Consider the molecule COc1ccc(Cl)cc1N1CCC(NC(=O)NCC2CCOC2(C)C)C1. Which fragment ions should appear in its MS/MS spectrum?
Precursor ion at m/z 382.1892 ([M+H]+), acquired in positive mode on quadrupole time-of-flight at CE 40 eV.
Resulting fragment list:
Minor	167.015 / 194.038 [C10H9ClNO+]
Intermediate	170.038 [C8H9ClNO+] / 195.046 / 208.054 [C11H11ClNO+] / 225.044 / 227.096 [C11H16ClN2O+]
Dominant	210.069 [C11H13ClNO+] / 253.075 [C12H14ClN2O2+]
CCS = 197.5
